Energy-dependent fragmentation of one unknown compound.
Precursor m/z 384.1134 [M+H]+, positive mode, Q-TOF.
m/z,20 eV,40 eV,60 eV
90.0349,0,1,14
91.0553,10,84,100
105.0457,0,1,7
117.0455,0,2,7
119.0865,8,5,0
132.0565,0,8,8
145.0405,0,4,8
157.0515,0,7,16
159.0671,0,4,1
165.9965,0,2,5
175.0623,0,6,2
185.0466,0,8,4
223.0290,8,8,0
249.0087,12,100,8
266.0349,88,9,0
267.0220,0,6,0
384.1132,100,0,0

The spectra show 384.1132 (C18H18N5O3S+) as the strongest signal at low energy, with 91.0553 (C7H7+) taking its place at high energy.
Label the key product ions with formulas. 249.0087 C9H5N4O3S+; 157.0515 C8H5N4+; 91.0553 C7H7+
Top-ranked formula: C18H17N5O3S
Inferred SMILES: CC(CNC(=O)c1nc2n(n1)-c1ccccc1S(=O)(=O)N2)c1ccccc1
